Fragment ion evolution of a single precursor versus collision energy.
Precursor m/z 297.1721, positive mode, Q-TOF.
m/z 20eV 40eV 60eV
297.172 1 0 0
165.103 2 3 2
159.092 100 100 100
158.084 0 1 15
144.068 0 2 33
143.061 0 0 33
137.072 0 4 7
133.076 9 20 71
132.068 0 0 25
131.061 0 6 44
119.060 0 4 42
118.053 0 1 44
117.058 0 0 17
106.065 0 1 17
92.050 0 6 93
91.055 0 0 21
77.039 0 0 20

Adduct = [M+H]+
Formula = C17H20N4O
Smiles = CCOc1ccc(NC(C)c2nc3ccccc3n2C)cn1
